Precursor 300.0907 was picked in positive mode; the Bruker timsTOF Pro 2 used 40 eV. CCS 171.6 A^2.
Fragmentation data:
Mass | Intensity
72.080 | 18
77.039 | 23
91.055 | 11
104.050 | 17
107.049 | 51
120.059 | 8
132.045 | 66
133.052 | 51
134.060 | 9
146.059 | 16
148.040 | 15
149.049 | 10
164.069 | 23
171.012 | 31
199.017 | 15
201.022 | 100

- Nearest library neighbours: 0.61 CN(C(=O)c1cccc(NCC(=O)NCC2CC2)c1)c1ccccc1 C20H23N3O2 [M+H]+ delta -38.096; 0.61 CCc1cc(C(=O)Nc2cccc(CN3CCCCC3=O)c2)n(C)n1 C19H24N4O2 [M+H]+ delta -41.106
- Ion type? [M+H]+
- Neutral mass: 299.0827
- Best-fit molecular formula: C13H17NO5S
- PRECURSOR_FORMULA: C13H18NO5S+
- Which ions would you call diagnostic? 91.055 = benzyl/tropylium; 77.039 = phenyl
- Output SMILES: C=CC(C)NS(=O)(=O)c1ccc(OC)c(CC(=O)O)c1
